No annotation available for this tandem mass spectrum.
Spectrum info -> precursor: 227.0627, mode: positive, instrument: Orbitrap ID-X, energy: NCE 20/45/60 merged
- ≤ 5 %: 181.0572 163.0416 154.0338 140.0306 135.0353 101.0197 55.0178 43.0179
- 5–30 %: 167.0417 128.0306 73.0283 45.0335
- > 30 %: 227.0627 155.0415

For [M+H]+ the neutral molecule weighs 227.0627 - 1.0073 = 226.0554.
With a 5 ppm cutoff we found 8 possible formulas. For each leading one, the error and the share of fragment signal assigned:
C10H8F2N2O2 +0.2 ppm, 99%
C5H14N4O2S2 -1.7 ppm, 38%
C11H12FO2P -2.1 ppm, 34%
C7H9F3N2O3 -4.9 ppm, 23%
On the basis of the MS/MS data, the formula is C10H8F2N2O2 (+0.2 ppm; 7 rings and double bonds).
Interpretation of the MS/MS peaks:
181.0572 C9H7F2N2+, loss of formic acid (or H2O + CO) (CH2O2)
167.0417 C8H5F2N2+, loss of acetic acid (C2H4O2)
155.0415 C7H5F2N2+, loss of C3H4O2
73.0283 C3H5O2+, loss of C7H4F2N2
45.0335 C2H5O+, loss of C8H4F2N2O
Explained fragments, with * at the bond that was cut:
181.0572 *CCn1cnc2cc(F)c(F)cc21
167.0417 *Cn1cnc2cc(F)c(F)cc21
155.0415 *n1cnc2cc(F)c(F)cc21
73.0283 *CCC(=O)O
Candidate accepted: n1cn(CCC(=O)O)c2cc(F)c(F)cc12, C10H8F2N2O2.
